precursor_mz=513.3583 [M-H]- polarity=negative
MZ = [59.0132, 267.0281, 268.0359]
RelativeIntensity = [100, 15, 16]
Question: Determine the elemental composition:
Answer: C32H50O5
Question: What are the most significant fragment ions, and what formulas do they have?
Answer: 59.0132 C2H3O2-
Question: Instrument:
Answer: Orbitrap ID-X
Question: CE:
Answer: NCE 60
